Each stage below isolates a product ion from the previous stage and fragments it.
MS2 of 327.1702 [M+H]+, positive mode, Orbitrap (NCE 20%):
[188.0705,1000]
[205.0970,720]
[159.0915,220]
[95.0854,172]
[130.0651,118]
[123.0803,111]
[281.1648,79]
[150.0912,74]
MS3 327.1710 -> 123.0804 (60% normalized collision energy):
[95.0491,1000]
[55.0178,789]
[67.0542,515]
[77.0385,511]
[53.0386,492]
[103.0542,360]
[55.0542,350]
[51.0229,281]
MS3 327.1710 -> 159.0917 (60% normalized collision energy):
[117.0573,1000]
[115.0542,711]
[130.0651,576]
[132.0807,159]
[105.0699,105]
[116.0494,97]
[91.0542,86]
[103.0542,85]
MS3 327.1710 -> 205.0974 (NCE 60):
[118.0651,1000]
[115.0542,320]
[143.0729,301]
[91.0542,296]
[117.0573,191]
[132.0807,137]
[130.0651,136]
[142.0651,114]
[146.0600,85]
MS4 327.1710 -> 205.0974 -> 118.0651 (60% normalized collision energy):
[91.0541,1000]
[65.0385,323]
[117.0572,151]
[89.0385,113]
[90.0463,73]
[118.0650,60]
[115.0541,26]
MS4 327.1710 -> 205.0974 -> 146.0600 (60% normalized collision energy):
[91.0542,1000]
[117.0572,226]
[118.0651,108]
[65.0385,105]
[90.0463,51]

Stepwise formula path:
C19H23N2O3+ -(C11H12N2O2)-> C8H11O+
C19H23N2O3+ -(C9H12O3)-> C10H11N2+
C19H23N2O3+ -(C8H10O)-> C11H13N2O2+ -(C3H5NO2)-> C8H8N+
C19H23N2O3+ -(C8H10O)-> C11H13N2O2+ -(C2H5NO)-> C9H8NO+
Neutral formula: C19H22N2O3
Structure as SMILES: O=C(CC1=CCCCC1)NC(Cc1c[nH]c2ccccc12)C(=O)O
